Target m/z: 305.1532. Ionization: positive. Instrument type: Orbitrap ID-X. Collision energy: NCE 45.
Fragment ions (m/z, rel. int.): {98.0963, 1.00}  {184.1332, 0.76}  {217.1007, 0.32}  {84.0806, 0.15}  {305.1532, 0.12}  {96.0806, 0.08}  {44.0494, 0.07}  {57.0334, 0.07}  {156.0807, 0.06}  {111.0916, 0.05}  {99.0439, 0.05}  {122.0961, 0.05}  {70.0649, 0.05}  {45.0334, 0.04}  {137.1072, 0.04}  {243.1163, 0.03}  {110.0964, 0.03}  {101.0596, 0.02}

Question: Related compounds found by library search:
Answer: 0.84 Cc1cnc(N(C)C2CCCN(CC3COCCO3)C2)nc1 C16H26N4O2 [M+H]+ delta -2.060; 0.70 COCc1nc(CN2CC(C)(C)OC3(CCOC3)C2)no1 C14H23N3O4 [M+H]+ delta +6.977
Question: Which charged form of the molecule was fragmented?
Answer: [M+H]+
Question: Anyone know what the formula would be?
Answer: C13H24N2O4S
Question: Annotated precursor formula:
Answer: C13H25N2O4S+
Question: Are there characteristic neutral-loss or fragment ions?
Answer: 84.0806 = tetrahydropyridinium (piperidine type)
Question: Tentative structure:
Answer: O=S(=O)(NC1CCCN(CC2COCCO2)C1)C1CC1
Question: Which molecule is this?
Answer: N-{1-[(1,4-dioxan-2-yl)methyl]piperidin-3-yl}cyclopropanesulfonamide
